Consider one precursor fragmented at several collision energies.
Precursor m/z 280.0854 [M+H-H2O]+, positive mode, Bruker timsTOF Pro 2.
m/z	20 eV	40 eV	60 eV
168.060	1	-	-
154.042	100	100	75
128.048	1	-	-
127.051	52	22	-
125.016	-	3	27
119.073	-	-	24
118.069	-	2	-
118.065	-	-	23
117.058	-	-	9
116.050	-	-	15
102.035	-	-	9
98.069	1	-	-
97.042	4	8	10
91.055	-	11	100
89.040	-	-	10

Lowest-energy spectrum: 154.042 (C8H9ClN+) on top. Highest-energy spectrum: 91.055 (C7H7+) on top.
{"formula": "C13H16ClN3O3", "name": "[4-chloro-3-({[3-(2-methoxyethyl)-1,2,4-oxadiazol-5-yl]methyl}amino)phenyl]methanol", "smiles": "COCCc1noc(CNc2cc(CO)ccc2Cl)n1"}
